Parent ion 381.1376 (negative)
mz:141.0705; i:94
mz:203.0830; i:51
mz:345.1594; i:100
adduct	[M+Cl]-
neutral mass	346.1681
formula	C22H22N2O2
fragments	345.1594 C22H21N2O2-, 203.0830 C11H11N2O2-, 141.0705 C11H9-
smiles	CC(C)C(=O)Nc1cccc(NC(=O)Cc2cccc3ccccc23)c1
instrument	Orbitrap ID-X
collision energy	stepped or merged NCE 15/20/60
